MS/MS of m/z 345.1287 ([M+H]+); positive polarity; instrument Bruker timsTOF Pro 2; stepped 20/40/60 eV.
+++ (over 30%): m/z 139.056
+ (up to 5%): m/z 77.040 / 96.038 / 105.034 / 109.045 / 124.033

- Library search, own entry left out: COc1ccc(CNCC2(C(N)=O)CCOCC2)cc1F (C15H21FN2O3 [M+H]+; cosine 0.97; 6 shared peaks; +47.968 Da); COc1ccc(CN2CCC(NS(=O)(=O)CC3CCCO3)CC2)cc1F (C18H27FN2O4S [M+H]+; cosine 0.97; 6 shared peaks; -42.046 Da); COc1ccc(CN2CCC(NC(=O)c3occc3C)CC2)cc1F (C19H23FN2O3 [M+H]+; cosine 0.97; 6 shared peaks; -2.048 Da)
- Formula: C15H21FN2O4S
- What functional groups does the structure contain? sulfone, methoxy, urea, benzene ring, aryl fluoride
- Enter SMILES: COc1ccc(CN(C)C(=O)NCC2CCS(=O)(=O)C2)cc1F
